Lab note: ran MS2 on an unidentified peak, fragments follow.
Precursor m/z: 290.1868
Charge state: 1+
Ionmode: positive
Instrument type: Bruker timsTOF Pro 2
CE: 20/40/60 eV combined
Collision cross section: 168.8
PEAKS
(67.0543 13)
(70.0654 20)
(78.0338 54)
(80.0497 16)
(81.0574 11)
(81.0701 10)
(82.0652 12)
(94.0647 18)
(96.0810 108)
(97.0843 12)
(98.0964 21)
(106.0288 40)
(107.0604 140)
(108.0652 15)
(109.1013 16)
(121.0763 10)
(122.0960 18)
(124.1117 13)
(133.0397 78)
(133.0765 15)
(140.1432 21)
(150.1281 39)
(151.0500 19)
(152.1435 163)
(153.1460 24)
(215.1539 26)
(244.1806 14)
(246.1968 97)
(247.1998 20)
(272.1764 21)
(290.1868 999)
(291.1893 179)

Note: [M+H]+ assumed; M = 290.1868 - 1.0073 = 289.1795 Da.
The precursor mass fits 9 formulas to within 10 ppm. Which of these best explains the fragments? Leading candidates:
C16H23N3O2 +1.7 ppm, 80%
C13H24FN3O3 -2.2 ppm, 50%
C11H24ClN7 +4.7 ppm, 50%
Note: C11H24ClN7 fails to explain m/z 246.1968, but C16H23N3O2 accounts for it as C15H24N3+.
Selected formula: C16H23N3O2 (error +1.7 ppm, RDBE 7).
Product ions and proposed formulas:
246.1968 C15H24N3+, loss of carbon dioxide (CO2)
152.1435 C10H18N+, loss of C6H6N2O2
133.0397 C7H5N2O+, loss of C9H19NO
107.0604 C6H7N2+, loss of C10H17NO2
96.0810 C6H10N+, loss of C10H14N2O2
Product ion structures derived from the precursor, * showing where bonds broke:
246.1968 *c1cccnc1N1CCC(C2CCN(C)CC2)C1
152.1435 *CCC(C*)C1CCN(C)CC1
96.0810 *C1CCN(C)CC1
Hit: 2-[3-(1-methylpiperidin-4-yl)pyrrolidin-1-yl]pyridine-3-carboxylic acid, C16H23N3O2, CN1CCC(C2CCN(c3ncccc3C(=O)O)C2)CC1
